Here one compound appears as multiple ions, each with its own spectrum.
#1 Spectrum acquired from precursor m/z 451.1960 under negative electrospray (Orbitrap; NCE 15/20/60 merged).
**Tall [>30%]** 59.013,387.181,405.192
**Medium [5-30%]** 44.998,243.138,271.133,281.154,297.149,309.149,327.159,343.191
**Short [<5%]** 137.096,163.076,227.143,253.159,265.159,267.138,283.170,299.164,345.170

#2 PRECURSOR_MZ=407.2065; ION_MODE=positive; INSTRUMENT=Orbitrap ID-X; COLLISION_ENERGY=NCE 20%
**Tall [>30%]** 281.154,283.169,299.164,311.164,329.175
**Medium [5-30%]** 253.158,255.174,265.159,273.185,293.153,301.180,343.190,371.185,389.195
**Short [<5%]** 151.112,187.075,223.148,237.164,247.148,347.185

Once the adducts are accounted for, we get 406.1978 from 451.1960 as [M+HCOO]-, 406.1992 from 407.2065 as [M+H]+.
FORMULA	C22H30O7
FRAGMENTS	from the [M+HCOO]- precursor, 405.192 C22H29O7-; 387.181 C22H27O6-; 343.191 C21H27O4-; 59.013 C2H3O2-; 44.998 CHO2-
CLASS	Lipids and lipid-like molecules > Prenol lipids
NAME	Lasiokaurin
SMILES	C1CC2C34COC(O)(C(O)C3C(C)(C)CCC4OC(C)=O)C23C(=O)C(=C)C1C3O
